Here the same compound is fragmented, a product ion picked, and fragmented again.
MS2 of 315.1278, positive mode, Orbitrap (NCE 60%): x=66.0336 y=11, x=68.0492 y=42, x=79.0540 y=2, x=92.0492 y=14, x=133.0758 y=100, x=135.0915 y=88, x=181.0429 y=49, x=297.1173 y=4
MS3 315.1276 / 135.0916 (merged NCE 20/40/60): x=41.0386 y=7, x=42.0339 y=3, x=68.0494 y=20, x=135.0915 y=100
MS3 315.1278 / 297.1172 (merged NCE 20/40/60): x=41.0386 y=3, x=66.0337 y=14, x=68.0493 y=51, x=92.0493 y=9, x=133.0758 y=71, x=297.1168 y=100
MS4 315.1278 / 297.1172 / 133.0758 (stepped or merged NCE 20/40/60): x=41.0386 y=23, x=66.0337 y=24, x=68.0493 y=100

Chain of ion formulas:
C16H19N4OS+, minus C8H8N2OS gives C8H11N2+
C16H19N4OS+, minus H2O gives C16H17N4S+, minus C8H8N2S gives C8H9N2+
Precursor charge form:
[M+H]+
What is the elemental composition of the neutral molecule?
C16H18N4OS
Which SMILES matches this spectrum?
Cc1cc(C(=O)Nc2nc3c(s2)CCCC3)nc(C2CC2)n1
